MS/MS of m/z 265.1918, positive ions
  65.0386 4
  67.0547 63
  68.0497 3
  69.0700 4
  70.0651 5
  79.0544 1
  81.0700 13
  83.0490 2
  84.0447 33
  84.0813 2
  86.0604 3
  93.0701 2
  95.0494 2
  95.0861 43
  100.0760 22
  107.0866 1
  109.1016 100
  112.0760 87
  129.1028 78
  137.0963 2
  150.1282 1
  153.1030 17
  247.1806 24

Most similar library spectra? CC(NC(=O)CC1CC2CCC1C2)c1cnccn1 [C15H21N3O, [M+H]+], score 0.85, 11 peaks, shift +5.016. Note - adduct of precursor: [M+H]+. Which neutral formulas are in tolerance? C8H24N8S (+0.2 ppm), C15H24N2O2 (+2.8 ppm), C14H29ClO2 (-4.1 ppm), C10H25ClN6 (+6.1 ppm); 8 CHNOPSFCl formulas within 10 ppm. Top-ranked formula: C15H24N2O2. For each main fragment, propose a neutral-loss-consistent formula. 247.1806 C15H23N2O+, 129.1028 C6H13N2O+, 112.0760 C6H10NO+, 109.1016 C8H13+, 100.0760 C5H10NO+, 95.0861 C7H11+, 84.0447 C4H6NO+, 67.0547 C5H7+. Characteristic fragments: 70.0651 = pyrrolinium (proline/pyrrolidine immonium). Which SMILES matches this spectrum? O=C(CC1CC2CCC1C2)NCCC1CCC(=O)N1. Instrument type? Bruker timsTOF Pro 2. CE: 40 eV. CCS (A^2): 168.7.
